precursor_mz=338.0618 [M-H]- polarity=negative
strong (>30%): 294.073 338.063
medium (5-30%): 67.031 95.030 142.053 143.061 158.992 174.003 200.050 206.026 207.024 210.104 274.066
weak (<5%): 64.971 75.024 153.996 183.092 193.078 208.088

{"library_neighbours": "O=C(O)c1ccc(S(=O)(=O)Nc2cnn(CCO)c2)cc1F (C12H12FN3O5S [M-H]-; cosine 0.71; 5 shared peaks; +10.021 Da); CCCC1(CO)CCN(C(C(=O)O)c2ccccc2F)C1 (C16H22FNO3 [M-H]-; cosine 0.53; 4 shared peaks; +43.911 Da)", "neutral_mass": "339.0689", "formula": "C14H14FN3O4S", "precursor_ion": "C14H13FN3O4S-", "neutral_losses": "CO2 (carbon dioxide) to 294.073", "rdbe": "9", "smiles": "O=C(O)c1ccc(F)c(S(=O)(=O)N2CCC(n3cccn3)C2)c1", "name": "4-fluoro-3-{[3-(1H-pyrazol-1-yl)pyrrolidin-1-yl]sulfonyl}benzoic acid", "instrument": "Bruker timsTOF Pro 2", "collision_energy": "20/40/60 eV combined", "ccs": "170.0"}
